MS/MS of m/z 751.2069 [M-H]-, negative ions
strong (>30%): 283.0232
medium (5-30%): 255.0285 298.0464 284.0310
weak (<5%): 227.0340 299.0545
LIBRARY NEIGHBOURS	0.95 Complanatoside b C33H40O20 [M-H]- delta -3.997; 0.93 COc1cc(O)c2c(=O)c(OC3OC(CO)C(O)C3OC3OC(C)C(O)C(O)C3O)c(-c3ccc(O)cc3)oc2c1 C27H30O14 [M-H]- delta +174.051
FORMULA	C34H40O19
SMILES	C1(COC(=O)CC(C)(O)CC(=O)O)OC(Oc2c(-c3ccc(O)cc3)oc3cc(OC)cc(O)c3c2=O)C(O)C(O)C1OC1OC(C)C(O)C(O)C1O
INSTRUMENT	Orbitrap ID-X
COLLISION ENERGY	NCE 60%
